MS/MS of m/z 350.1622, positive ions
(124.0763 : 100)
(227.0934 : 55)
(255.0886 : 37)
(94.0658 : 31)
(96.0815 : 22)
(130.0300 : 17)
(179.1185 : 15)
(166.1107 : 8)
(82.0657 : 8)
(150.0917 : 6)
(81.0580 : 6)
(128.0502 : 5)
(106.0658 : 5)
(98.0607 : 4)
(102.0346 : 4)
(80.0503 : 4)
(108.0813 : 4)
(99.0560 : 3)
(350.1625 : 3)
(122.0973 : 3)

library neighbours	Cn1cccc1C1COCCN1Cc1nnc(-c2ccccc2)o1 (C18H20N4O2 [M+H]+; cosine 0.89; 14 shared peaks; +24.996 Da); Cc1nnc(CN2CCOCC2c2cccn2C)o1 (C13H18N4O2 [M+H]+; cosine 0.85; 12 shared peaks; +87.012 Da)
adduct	[M+H]+
formula	C19H19N5O2
precursor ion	C19H20N5O2+
fragments	255.0886 C13H11N4O2+; 227.0934 C12H11N4O+; 179.1185 C10H15N2O+; 130.0300 C8H4NO+; 124.0763 C7H10NO+; 96.0815 C6H10N+; 94.0658 C6H8N+; 82.0657 C5H8N+
smiles	N1(Cc2nnc(-c3ccc(C#N)cc3)o2)CCOCC1c1cccn1C
instrument	Bruker timsTOF Pro 2
collision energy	20/40/60 eV combined
ccs	190.6
